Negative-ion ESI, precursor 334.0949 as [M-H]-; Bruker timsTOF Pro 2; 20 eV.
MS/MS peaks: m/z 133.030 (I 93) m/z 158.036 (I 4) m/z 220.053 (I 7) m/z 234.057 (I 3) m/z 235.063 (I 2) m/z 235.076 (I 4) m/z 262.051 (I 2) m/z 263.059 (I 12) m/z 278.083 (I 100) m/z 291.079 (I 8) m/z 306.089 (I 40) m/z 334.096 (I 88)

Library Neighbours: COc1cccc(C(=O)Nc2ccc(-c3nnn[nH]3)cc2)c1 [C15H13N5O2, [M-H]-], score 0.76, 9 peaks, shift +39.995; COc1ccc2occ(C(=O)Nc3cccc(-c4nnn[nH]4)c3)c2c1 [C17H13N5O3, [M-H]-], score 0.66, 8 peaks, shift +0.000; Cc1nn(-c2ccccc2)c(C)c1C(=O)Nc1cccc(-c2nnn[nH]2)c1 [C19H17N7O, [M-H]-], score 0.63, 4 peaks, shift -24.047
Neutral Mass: 335.1018
Candidate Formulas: C17H13N5O3 (+1.0 ppm), C13H21NO7S (-5.1 ppm), C7H14ClF4N9 (+7.4 ppm), C11H18ClN5O5 (+7.6 ppm); 71 CHNOPSFCl formulas within 10 ppm
Formula: C17H13N5O3
Fragments: 133.030 C8H5O2-
Smiles: COc1cccc2cc(C(=O)Nc3cccc(-c4nnn[nH]4)c3)oc12
